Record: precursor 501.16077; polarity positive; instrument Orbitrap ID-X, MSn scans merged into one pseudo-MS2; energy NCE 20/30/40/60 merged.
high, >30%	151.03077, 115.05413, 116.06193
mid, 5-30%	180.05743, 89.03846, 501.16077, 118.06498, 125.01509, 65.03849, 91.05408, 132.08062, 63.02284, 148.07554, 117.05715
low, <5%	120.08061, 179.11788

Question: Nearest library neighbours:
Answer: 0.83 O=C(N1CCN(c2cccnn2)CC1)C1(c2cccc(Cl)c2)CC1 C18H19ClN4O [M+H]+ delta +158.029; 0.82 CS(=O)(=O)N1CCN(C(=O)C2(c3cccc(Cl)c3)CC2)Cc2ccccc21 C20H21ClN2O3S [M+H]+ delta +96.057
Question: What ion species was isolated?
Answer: [M+H]+
Question: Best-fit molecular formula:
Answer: C26H29ClN2O4S
Question: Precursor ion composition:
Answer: C26H30ClN2O4S+
Question: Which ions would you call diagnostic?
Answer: 125.01509 = chlorobenzyl, 91.05408 = benzyl/tropylium
Question: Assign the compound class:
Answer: Benzene and substituted derivatives / Sulfanilides
Question: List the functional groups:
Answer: alcohol; methoxy; tertiary amine; aniline nitrogen; sulfonamide; benzene ring; aryl chloride
Question: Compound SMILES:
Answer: COc1ccc(S(=O)(=O)N(CCO)c2ccccc2CN(C)CC=Cc2ccc(Cl)cc2)cc1
Question: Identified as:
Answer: kn-93
